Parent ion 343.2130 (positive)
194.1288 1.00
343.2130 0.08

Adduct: [M+H]+
Candidate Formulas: C10H28FN8O2P (+0.1 ppm), C11H28ClFN8O (-0.4 ppm), C19H26N4O2 (+0.4 ppm), C14H29F3N4S (-2.3 ppm); 20 CHNOPSFCl formulas within 5 ppm
Formula: C19H26N4O2
Fragments: 194.1288 C10H16N3O+
Smiles: C1COC(Cn2cc(NC(C)C(=O)Nc3ccc(C)c(C)c3)cn2)C1
Instrument: Orbitrap ID-X
Collision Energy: 20% (normalized)
